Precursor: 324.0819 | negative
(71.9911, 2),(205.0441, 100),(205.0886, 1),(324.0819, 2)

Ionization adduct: [M-H]-. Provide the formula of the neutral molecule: C17H15N3O2S. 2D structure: COc1ccc(-c2csc(NC(=O)Nc3ccccc3)n2)cc1. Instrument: Orbitrap ID-X. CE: NCE 20%.
